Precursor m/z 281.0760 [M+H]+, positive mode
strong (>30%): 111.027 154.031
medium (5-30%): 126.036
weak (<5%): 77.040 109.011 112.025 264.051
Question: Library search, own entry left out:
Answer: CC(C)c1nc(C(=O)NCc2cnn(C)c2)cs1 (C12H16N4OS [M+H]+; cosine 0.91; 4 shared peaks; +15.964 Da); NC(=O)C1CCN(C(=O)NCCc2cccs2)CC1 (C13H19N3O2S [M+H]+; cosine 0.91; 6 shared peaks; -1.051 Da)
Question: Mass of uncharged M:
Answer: 280.0682
Question: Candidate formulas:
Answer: C21H9F (-0.4 ppm), C15H17ClOS (-0.5 ppm), C13H13FN2O2S (+2.0 ppm), C11H18FO3PS (-4.0 ppm), C5H12ClF3N6O2 (+8.9 ppm); 43 CHNOPSFCl formulas within 10 ppm
Question: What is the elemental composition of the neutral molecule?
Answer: C13H13FN2O2S
Question: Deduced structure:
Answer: c1cc(=O)n(CC(=O)NCc2sccc2C)cc1F
Question: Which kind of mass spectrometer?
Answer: Bruker timsTOF Pro 2
Question: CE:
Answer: 20 eV
Question: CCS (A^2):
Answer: 224.1
